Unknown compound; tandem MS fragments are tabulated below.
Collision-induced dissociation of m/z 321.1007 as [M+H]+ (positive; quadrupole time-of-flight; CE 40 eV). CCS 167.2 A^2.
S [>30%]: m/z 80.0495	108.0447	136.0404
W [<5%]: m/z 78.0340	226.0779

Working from [M+H]+: M = 321.1007 - 1.0073 = 320.0934 Da.
Elemental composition C16H17ClN2O3 (+2.0 ppm, RDBE 9), picked from 75 formulas within 10 ppm.
How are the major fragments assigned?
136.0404 C7H6NO2+, loss of C9H12ClNO
108.0447 C6H6NO+, loss of C10H12ClNO2
80.0495 C5H6N+, loss of C11H12ClNO3
78.0340 C5H4N+, loss of C11H14ClNO3
The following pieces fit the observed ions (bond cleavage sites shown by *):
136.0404 *C(=O)Cn1ccccc1=O
108.0447 *Cn1ccccc1=O
Matched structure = N-[2-(4-chlorophenoxy)propyl]-2-(2-oxo-1,2-dihydropyridin-1-yl)acetamide, C16H17ClN2O3, C(=O)(Cn1ccccc1=O)NCC(C)Oc1ccc(Cl)cc1
